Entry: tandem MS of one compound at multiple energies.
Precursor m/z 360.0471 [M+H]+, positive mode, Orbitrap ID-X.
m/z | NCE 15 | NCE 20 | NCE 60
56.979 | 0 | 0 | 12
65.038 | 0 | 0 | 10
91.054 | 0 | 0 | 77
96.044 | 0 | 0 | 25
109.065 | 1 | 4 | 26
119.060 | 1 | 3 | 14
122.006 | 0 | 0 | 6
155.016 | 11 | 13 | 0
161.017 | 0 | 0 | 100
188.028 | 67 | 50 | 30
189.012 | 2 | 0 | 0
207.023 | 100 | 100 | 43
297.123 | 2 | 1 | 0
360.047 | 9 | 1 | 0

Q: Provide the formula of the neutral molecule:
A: C16H13N3O3S2
Q: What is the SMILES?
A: c1cc(C)ccc1S(=O)(=O)NC(=O)c1csc(-c2ccccn2)n1
